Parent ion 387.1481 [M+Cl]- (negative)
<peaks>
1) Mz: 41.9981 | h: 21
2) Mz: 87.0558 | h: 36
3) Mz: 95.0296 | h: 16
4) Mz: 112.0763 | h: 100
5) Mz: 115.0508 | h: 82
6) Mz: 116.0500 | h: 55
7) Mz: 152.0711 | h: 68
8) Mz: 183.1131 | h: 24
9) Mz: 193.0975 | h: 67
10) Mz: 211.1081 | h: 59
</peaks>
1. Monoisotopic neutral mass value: 352.1798
2. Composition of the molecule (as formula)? C18H25FN2O4
3. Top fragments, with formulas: 211.1081 C10H15N2O3-; 193.0975 C10H13N2O2-; 183.1131 C9H15N2O2-; 152.0711 C8H10NO2-; 116.0500 C8H6N-; 115.0508 C4H7N2O2-; 112.0763 C6H10NO-; 87.0558 C3H7N2O-
4. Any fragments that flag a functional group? 41.9981 = cyanate
5. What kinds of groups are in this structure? amide; alcohol; benzene ring; aryl fluoride
6. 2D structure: C(NC(=O)C(NC(=O)C1CCCC1)C(C)O)C(O)c1ccccc1F
7. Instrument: Orbitrap ID-X
8. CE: NCE 60%
